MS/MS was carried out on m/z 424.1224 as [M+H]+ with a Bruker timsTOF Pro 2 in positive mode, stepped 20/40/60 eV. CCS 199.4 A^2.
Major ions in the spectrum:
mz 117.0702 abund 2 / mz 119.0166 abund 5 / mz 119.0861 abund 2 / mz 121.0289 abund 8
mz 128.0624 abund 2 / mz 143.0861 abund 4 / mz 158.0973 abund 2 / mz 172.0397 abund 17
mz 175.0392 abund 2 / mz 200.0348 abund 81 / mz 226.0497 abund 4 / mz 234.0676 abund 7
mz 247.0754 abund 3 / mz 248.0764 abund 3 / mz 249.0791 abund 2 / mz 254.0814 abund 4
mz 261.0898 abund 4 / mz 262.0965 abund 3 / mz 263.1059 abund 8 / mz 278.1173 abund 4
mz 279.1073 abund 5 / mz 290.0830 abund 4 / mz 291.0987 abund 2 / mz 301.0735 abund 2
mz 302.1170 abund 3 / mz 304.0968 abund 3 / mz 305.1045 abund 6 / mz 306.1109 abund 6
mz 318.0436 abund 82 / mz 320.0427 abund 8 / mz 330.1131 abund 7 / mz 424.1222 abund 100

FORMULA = C23H21NO5S
RDBE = 14
SMILES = CCc1ccc(C2c3c(oc4ccccc4c3=O)C(=O)N2C2CCS(=O)(=O)C2)cc1
